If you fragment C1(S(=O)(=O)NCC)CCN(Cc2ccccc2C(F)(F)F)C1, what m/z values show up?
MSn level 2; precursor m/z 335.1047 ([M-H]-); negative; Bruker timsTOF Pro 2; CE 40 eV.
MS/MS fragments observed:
63.962 9
64.970 10
108.013 100
166.003 3
